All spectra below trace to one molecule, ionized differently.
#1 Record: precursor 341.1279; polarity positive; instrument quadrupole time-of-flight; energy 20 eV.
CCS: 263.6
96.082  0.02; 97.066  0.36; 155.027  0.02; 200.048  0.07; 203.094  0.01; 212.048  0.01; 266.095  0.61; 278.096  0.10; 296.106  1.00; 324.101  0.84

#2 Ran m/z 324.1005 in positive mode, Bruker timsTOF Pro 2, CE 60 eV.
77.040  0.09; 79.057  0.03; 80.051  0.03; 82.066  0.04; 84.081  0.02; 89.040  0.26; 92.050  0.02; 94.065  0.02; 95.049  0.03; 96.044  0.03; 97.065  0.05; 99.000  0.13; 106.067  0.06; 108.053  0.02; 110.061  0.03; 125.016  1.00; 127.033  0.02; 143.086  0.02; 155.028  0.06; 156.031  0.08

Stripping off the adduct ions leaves 340.1206 from 341.1279 as [M+H]+; 340.1198 from 324.1005 as [M+H-NH3]+.
{"formula": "C16H21ClN2O4", "fragments": "from the [M+H]+ precursor, 324.101 C16H19ClNO4+, 296.106 C15H19ClNO3+, 278.096 C15H17ClNO2+, 266.095 C14H17ClNO2+, 97.066 C6H9O+", "smiles": "Cc1cc(Cl)ccc1OCC(=O)NCC1(C(N)=O)CCOCC1"}
